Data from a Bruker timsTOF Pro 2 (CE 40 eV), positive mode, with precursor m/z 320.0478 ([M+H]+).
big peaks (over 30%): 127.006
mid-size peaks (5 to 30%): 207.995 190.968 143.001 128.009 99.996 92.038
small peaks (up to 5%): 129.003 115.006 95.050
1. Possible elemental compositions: C11H14ClN3O4S (+3.7 ppm), C10H14F4NO2PS (-4.3 ppm), C9H17Cl2FN3O2P (-4.5 ppm), C8H16F2N3O2PS2 (+4.9 ppm), C9H13F4N3OS2 (-9.7 ppm); 79 CHNOPSFCl formulas within 10 ppm
2. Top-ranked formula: C11H14ClN3O4S
3. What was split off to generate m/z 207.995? C6H8O2
4. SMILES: CC(NS(=O)(=O)c1cc(Cl)cnc1N)(C(=O)O)C1CC1
